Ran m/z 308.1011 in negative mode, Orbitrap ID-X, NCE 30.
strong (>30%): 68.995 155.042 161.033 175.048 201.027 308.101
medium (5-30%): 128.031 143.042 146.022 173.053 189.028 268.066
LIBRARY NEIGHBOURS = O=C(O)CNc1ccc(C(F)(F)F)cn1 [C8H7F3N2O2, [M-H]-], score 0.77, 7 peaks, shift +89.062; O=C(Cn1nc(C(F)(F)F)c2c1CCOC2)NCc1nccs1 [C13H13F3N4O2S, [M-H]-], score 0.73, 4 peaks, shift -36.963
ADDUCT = [M-H]-
CANDIDATE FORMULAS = C15H14F3N3O (-1.7 ppm), C10H20N3O6P (-1.9 ppm), C18H13F2N3 (+2.0 ppm), C8H11F4N9 (+3.3 ppm), C12H23NO4S2 (+4.9 ppm); 19 CHNOPSFCl formulas within 5 ppm
FORMULA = C15H14F3N3O
FRAGMENTS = 175.048 C7H6F3N2-; 161.033 C6H4F3N2-; 155.042 C7H5F2N2-; 146.022 C6H3F3N-; 143.042 C6H5F2N2-; 128.031 C6H4F2N-; 68.995 CF3-
RDBE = 9
SMILES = O=C(CNc1ccc(C(F)(F)F)cn1)NCc1ccccc1
